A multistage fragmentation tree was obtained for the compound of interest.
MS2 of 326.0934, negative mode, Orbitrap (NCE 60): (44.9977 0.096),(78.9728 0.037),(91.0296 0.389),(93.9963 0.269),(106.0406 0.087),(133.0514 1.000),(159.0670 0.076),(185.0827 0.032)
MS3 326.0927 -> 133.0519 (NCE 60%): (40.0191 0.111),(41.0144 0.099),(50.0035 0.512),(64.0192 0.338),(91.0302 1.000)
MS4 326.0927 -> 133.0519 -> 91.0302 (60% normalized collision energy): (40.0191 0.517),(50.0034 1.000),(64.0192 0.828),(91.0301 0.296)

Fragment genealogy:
C12H16N5O4S- -(C6H11NO4S)-> C6H5N4- -(CH2N2)-> C5H3N2-
Q: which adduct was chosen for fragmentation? [M+HCOO]-. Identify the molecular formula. C11H15N5O2S. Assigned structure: C1C(Nc2ncnc3[nH]ccc23)CC1NS(C)(=O)=O.
